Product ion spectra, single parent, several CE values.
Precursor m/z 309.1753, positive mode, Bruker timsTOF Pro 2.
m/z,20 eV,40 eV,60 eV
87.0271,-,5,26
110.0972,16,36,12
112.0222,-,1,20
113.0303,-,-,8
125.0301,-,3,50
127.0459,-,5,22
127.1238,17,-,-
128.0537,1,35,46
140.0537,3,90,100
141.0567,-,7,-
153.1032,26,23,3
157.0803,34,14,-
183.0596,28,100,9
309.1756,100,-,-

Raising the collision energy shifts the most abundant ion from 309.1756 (C15H25N4OS+) to 140.0537 (C7H10NS+).
{"adduct": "[M+H]+", "formula": "C15H24N4OS", "smiles": "CCc1cnc(CCNC(=O)NC2CC23CCNCC3)s1"}
